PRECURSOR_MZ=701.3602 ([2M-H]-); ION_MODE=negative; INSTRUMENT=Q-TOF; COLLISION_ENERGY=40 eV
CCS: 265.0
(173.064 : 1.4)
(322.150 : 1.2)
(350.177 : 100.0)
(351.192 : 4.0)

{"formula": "C22H25NO3", "fragments": "350.177 C22H24NO3-", "groups": "amide, phenol, benzene ring", "smiles": "c1c(OCC)ccc2c1CN(C(=O)C1CCCc3c(O)cccc31)CC2"}
